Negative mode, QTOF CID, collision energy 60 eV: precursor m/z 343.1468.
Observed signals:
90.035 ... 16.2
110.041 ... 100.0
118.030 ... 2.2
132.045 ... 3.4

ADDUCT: [M-H]-
NEUTRAL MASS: 344.1536
FORMULA: C19H21FN2O3
FRAGMENTS: 132.045 C8H6NO-, 110.041 C6H5FN-, 90.035 C6H4N-
NAME: 3-acetamido-3-(2-ethoxyphenyl)-N-(2-fluorophenyl)propanamide
SMILES: CCOc1ccccc1C(CC(=O)Nc1ccccc1F)NC(C)=O
